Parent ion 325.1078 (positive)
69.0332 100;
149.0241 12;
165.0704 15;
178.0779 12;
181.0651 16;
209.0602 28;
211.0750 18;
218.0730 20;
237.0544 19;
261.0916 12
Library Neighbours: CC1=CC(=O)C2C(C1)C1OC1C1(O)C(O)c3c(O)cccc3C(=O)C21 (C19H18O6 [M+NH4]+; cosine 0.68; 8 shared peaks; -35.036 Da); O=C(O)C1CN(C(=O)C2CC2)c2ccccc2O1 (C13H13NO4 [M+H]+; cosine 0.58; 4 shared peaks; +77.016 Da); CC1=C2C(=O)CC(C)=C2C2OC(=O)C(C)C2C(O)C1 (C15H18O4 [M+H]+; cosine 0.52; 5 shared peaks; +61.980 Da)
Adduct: [M+H-2H2O]+
Candidate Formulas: C10H22F2N6O2S2 (+0.8 ppm), C19H20O7 (+2.1 ppm), C13H16N10OS (-3.5 ppm); 51 CHNOPSFCl formulas within 5 ppm
Formula: C19H20O7
Precursor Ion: C19H17O5+
Smiles: CC1CC(=O)C2C(O)(C1)CC(O)C13OC21C(=O)c1cccc(O)c1C3O
Instrument: Orbitrap ID-X
Collision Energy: 60% (normalized)
